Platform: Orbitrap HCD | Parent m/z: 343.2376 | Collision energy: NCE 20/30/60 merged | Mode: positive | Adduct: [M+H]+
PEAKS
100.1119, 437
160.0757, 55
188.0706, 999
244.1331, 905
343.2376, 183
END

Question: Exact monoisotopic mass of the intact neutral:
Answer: 342.2307
Question: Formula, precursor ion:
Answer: C21H31N2O2+
Question: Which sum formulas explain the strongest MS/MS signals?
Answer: 244.1331 C15H18NO2+, 188.0706 C11H10NO2+, 160.0757 C10H10NO+, 100.1119 C6H14N+
Question: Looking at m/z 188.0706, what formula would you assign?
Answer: C11H10NO2+
Question: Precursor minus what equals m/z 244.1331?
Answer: C6H13N
Question: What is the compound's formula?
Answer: C21H30N2O2
Question: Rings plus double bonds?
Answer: 8
Question: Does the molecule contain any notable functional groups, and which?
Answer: tertiary amine; benzene ring; pyridine; piperidine
Question: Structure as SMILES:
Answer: c12cc(OCC(C)C)ccc1[nH]c(C)c(CN1CCC(C)CC1)c2=O
